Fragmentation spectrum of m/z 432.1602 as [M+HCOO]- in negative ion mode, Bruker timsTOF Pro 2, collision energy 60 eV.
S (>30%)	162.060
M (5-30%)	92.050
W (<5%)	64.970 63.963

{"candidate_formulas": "C20H25N3O3S (+0.9 ppm), C13H31ClN5O2PS (-1.2 ppm), C19H30ClNO3S (-3.9 ppm), C10H23F6N7S (-5.1 ppm), C16H29Cl2F2N3O (-9.2 ppm); 94 CHNOPSFCl formulas within 10 ppm", "formula": "C20H25N3O3S", "fragments": "162.060 C6H12NO2S-, 92.050 C6H6N-, 64.970 HO2S-", "smiles": "O=C(NCCc1ccccn1)c1cccc(S(=O)(=O)N2CCCCCC2)c1"}
